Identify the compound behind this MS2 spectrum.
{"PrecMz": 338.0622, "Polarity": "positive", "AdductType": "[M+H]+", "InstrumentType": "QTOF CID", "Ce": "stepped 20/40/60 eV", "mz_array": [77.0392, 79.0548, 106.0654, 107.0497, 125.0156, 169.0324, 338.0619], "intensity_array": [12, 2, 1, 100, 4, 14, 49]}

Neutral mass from [M+H]+: 338.0622 - 1.0073 = 337.0549 Da.
Elemental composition C16H16ClNO3S (+2.9 ppm, RDBE 9), picked from 96 formulas within 10 ppm.
Subformula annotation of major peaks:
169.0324 C8H9O2S+, loss of C8H8ClNO
125.0156 C7H6Cl+, loss of C9H11NO3S; chlorobenzyl
77.0392 C6H5+, loss of C10H12ClNO3S; phenyl
Rough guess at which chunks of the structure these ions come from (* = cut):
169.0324 *Cc1ccc(S(C)(=O)=O)cc1
125.0156 *Cc1ccc(Cl)cc1
We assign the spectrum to 2-(4-chlorophenyl)-N-[(4-methanesulfonylphenyl)methyl]acetamide, formula C16H16ClNO3S, SMILES CS(=O)(=O)c1ccc(CNC(=O)Cc2ccc(Cl)cc2)cc1.
